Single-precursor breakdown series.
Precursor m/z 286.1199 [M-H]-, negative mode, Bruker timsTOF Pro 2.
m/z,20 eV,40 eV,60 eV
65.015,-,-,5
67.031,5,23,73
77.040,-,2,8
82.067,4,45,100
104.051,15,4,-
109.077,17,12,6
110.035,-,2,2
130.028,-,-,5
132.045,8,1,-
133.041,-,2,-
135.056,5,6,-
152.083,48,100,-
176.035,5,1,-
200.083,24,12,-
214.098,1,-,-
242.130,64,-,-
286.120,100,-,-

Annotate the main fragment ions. 242.130 C14H16N3O-, 200.083 C11H10N3O-, 109.077 C6H9N2-, 104.051 C7H6N-, 67.031 C3H3N2-
What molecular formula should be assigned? C15H17N3O3
Putative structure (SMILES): CCCn1nccc1C(=O)NCc1cccc(C(=O)O)c1
